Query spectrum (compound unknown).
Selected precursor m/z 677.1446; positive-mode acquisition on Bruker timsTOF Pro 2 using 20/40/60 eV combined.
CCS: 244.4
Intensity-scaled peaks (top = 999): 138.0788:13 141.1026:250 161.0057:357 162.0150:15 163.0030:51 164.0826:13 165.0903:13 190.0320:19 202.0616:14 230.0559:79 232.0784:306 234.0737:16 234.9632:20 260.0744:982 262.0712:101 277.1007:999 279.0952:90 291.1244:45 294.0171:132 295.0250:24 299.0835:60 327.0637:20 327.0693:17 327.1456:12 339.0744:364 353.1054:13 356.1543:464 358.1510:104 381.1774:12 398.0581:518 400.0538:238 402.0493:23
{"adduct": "[2M+H]+", "formula": "C13H14N4O5S", "groups": "sulfonamide; benzene ring", "smiles": "Cc1nc(Cn2c(=O)oc3cc(S(=O)(=O)N(C)C)ccc32)no1"}
